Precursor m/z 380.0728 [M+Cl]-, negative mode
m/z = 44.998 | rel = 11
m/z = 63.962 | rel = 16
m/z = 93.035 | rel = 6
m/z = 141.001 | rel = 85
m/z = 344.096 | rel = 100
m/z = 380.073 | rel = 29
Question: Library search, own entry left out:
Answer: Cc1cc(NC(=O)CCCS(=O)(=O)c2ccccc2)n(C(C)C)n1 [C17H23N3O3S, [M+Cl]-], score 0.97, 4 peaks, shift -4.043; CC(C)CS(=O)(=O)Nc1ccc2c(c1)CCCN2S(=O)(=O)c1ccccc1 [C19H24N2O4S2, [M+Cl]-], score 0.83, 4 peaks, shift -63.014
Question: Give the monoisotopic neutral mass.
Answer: 345.1035
Question: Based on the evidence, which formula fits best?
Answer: C18H19NO4S
Question: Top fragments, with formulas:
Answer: 344.096 C18H18NO4S-, 141.001 C6H5O2S-, 63.962 O2S-
Question: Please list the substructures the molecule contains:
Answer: amide, sulfone, ketone, benzene ring
Question: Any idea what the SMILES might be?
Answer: C(=O)(CCCS(=O)(=O)c1ccccc1)Nc1cccc(C(C)=O)c1
Question: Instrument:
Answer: Orbitrap ID-X
Question: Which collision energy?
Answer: NCE 15/20/60 merged
